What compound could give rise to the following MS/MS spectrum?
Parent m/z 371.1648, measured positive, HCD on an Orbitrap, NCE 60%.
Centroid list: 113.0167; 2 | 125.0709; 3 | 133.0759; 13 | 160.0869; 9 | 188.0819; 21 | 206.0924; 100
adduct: [M+H]+
formula: C18H22N6OS
smiles: Cc1cc(C)n2nc(C)c(C(=O)NC3CCN(c4nccs4)CC3)c2n1
